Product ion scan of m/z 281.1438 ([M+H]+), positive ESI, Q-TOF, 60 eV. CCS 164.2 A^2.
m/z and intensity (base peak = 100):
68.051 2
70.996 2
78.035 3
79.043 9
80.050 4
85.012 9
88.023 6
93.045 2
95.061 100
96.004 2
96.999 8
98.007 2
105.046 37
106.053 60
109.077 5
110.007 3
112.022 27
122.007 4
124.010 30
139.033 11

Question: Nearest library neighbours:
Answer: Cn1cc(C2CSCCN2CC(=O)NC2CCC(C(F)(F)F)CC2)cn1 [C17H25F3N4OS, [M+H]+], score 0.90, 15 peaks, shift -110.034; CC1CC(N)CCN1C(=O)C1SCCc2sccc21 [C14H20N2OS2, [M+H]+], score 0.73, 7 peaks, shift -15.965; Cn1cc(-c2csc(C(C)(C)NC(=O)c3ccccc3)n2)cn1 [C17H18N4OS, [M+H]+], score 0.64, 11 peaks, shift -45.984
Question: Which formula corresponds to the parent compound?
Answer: C13H20N4OS
Question: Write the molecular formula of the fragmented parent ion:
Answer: C13H21N4OS+
Question: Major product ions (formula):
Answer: 124.010 C5H4N2S+; 112.022 C5H6NS+; 106.053 C6H6N2+; 105.046 C6H5N2+; 95.061 C5H7N2+
Question: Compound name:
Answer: N-cyclopropyl-2-[3-(1-methyl-1H-pyrazol-4-yl)thiomorpholin-4-yl]acetamide
Question: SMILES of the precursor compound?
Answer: C1CC1NC(=O)CN1CCSCC1c1cnn(C)c1
